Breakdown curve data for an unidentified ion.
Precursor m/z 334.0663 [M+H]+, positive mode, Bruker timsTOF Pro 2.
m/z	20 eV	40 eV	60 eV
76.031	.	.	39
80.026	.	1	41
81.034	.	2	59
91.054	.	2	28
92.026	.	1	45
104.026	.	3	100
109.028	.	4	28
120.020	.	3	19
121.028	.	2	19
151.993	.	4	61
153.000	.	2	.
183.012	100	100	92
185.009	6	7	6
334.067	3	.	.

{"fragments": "183.012 C8H7O3S+", "formula": "C15H12FN3O3S", "smiles": "CS(=O)(=O)c1ccccc1C(=O)Nc1nc2c(F)cccc2[nH]1"}
